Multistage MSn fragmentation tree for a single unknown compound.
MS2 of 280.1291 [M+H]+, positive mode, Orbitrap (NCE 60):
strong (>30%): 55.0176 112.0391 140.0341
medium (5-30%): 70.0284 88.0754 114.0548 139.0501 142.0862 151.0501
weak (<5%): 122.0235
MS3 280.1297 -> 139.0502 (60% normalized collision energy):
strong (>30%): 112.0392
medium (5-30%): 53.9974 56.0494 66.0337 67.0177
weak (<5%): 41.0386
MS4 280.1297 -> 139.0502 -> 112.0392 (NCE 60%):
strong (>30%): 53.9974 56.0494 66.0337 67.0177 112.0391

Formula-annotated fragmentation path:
C13H18N3O4+ -(C7H11NO2)-> C6H7N2O2+ -(CHN)-> C5H6NO2+
What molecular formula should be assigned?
C13H17N3O4
Compound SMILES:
O=C(NCCC(=O)N1CCOCC1)c1ncccc1O
